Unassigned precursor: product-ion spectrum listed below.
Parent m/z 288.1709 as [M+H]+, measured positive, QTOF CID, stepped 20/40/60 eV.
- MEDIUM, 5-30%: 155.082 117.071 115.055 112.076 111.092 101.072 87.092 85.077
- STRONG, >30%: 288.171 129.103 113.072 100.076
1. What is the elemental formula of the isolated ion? C16H22N3O2+
2. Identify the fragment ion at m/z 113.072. C5H9N2O+
3. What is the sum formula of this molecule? C16H21N3O2
4. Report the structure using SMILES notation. CN1CCN(C(=O)NC2CC2c2ccccc2)CCC1=O
5. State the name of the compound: 4-methyl-5-oxo-N-[(1R,2S)-2-phenylcyclopropyl]-1,4-diazepane-1-carboxamide
